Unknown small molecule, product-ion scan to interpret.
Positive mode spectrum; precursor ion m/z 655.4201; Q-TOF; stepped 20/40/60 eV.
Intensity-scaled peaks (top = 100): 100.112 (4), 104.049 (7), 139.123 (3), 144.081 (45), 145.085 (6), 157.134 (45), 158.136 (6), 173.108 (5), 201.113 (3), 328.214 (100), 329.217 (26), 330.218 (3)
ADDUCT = [2M+H]+
FORMULA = C18H25N5O
SMILES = CC(NCC(=O)N1CCCCCC1)c1cn(-c2ccccc2)nn1
